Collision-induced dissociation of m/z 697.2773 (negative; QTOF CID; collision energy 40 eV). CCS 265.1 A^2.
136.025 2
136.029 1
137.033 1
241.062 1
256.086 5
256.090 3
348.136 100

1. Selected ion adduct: [2M-H]-
2. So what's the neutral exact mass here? 349.1426
3. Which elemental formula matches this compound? C20H19N3O3
4. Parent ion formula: C40H37N6O6-
5. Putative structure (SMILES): CC(NC(=O)c1ccc(O)nc1)c1ccc(OCc2cccnc2)cc1
